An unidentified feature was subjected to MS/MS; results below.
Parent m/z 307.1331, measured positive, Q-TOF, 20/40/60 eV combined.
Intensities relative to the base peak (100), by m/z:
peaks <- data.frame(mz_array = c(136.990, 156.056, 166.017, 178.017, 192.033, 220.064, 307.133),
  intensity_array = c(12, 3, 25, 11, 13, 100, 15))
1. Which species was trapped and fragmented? [M+H]+
2. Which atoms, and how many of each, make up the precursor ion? C15H20ClN4O+
3. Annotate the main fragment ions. 220.064 C11H11ClN3+, 192.033 C9H7ClN3+, 166.017 C7H5ClN3+
4. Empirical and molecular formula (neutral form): C15H19ClN4O
5. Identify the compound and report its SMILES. N#Cc1cnc(N2CCCC2CN2CCOCC2)c(Cl)c1
